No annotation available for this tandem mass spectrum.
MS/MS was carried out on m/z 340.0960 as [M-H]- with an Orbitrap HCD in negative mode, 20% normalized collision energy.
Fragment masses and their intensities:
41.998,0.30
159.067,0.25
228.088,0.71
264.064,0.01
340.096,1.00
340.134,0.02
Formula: C17H16ClN5O
Smiles: O=C(NCCNc1cc(-n2cccc2)ncn1)c1ccccc1Cl
